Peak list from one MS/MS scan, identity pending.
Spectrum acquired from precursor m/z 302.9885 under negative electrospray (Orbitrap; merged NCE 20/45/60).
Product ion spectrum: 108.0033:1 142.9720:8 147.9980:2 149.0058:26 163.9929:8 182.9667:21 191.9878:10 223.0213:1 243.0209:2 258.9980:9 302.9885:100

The [M-H]- assignment implies a neutral mass of 302.9885 + 1.0073 = 303.9958 Da.
Elemental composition C15H9ClO3S (-1.0 ppm, RDBE 11), picked from 36 formulas within 5 ppm.
Explaining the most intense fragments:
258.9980 C14H8ClOS-, loss of CO2
191.9878 C9H4O3S-, loss of C6H4Cl
163.9929 C8H4O2S-, loss of C7H4ClO
149.0058 C8H5OS-, loss of C7H3ClO2
142.9720 C6H4ClS-, loss of C9H4O3
Hence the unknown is O=c1oc2ccccc2c(O)c1Sc1ccc(Cl)cc1, corresponding to C15H9ClO3S.
